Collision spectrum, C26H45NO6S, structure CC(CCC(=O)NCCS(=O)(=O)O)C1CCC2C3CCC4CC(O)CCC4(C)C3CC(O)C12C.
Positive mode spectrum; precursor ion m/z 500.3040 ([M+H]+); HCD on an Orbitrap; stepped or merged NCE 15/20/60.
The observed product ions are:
126.021/100[C2H8NO3S+] 464.283/86[C26H42NO4S+] 81.069/47[C6H9+] 107.085/34[C8H11+] 133.101/34[C10H13+] 105.069/31[C8H9+] 93.070/31[C7H9+] 95.085/31[C7H11+] 119.085/31[C9H11+] 147.116/28[C11H15+] 121.101/25[C9H13+] 159.116/22[C12H15+] 135.116/21[C10H15+] 145.101/21[C11H13+] 161.132/20[C12H17+] 91.054/19[C7H7+] 79.054/18[C6H7+] 109.101/17[C8H13+] 67.054/16[C5H7+] 55.054/15[C4H7+]
